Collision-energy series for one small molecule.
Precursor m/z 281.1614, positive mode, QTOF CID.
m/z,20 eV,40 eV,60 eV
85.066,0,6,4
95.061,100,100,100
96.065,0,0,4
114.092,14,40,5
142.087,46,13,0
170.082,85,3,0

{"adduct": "[M+H]+", "fragments": "170.082 C8H12NO3+, 142.087 C7H12NO2+, 114.092 C6H12NO+, 95.061 C5H7N2+", "formula": "C13H20N4O3", "smiles": "Cn1cc(CNC(=O)CN2CCCCC(O)C2=O)cn1"}
